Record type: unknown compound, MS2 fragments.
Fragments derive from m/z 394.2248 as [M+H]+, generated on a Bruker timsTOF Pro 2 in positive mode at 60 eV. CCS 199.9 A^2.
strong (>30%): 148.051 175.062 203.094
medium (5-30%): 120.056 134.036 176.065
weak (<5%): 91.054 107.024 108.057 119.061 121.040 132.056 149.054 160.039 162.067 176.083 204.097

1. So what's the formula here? C22H27N5O2
2. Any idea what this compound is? [(3R,4R)-1-{1-ethyl-1'-methyl-1H,1'H-[3,4'-bipyrazole]-4-carbonyl}-4-phenylpiperidin-3-yl]methanol
3. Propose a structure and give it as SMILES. CCn1cc(C(=O)N2CCC(c3ccccc3)C(CO)C2)c(-c2cnn(C)c2)n1
